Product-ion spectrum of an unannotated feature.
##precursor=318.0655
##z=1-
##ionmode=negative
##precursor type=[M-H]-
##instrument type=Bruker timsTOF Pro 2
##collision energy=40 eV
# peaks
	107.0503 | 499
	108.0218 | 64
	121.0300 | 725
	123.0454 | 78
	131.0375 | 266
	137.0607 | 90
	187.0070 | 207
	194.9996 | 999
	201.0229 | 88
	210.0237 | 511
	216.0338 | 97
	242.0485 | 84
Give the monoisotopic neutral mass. 319.0726. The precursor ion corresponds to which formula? C12H16NO7S-. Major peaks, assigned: 210.0237 C9H8NO3S-; 194.9996 C8H5NO3S-; 187.0070 C7H7O4S-; 121.0300 C7H5O2-; 107.0503 C7H7O-. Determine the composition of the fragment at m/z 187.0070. C7H7O4S-. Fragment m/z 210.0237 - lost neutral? C3H8O4. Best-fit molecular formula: C12H17NO7S. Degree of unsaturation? 5. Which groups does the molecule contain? carboxylic acid, methoxy, sulfonamide, benzene ring. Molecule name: 2-(2,4-dimethoxybenzenesulfonamido)-3-methoxypropanoic acid. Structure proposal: COCC(NS(=O)(=O)c1ccc(OC)cc1OC)C(=O)O.
